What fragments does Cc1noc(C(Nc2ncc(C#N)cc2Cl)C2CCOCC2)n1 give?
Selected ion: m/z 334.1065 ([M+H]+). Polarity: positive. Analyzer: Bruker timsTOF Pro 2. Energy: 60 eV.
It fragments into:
67.0550, 17
77.0394, 46
79.0549, 28
97.0654, 46
109.9799, 13
118.0406, 22
136.9904, 73
139.0065, 14
154.0172, 45
166.0172, 100
178.0170, 12
204.0337, 19
CCS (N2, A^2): 178.8
